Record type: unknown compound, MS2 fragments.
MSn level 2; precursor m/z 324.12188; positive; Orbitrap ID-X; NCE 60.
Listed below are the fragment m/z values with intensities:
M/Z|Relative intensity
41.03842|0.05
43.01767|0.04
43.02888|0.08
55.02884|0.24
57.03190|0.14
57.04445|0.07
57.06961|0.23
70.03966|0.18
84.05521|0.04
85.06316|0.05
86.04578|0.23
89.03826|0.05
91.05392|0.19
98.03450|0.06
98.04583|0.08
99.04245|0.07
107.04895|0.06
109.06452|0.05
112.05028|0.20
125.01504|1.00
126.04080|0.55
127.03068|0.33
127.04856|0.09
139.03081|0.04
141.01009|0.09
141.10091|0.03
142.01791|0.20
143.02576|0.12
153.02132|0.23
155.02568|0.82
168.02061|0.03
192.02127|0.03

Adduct [M+H]+ -> M = 324.12188 - 1.0073 = 323.1146 Da
Of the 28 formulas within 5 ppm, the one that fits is C14H18ClN5O2 (-0.9 ppm, RDBE 8).
How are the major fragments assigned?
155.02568 C8H8ClO+, loss of C6H11N5O
127.03068 C7H8Cl+, loss of C7H11N5O2
126.04080 C3H4N5O+, loss of C11H15ClO
125.01504 C7H6Cl+, loss of C7H13N5O2; chlorobenzyl
57.06961 C4H9+, loss of C10H10ClN5O2; butyl cation
Substructure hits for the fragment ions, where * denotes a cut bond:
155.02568 *COc1ccc(Cl)cc1C
127.03068 *c1ccc(Cl)cc1C
125.01504 *c1ccc(Cl)cc1C
57.06961 *CCCC
ID: n1(CCCC)nnc(NC(=O)COc2ccc(Cl)cc2C)n1  FORMULA: C14H18ClN5O2
